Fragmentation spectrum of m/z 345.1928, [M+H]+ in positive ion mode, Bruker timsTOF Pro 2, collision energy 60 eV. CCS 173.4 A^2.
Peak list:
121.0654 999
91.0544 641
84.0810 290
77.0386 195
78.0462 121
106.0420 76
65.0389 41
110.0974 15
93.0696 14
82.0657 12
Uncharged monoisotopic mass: 344.1848. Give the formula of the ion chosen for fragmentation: C18H25N4O3+. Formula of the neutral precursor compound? C18H24N4O3. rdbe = 9. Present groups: amide; methoxy; benzene ring; piperidine. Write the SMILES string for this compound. C1CCC(n2cncn2)CN1C(=O)C(C)OCc1cccc(OC)c1.
